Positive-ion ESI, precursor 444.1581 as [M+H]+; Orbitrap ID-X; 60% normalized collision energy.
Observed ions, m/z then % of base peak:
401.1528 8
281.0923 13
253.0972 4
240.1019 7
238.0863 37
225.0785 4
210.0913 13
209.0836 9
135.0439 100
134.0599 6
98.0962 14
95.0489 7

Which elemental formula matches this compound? C22H25N3O5S. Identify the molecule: 1-{2-METHOXY-5-[5-(2-METHOXYPHENYL)-1,3,4-OXADIAZOL-2-YL]BENZENESULFONYL}AZEPANE. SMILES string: S(=O)(=O)(c1cc(-c2nnc(-c3ccccc3OC)o2)ccc1OC)N1CCCCCC1.
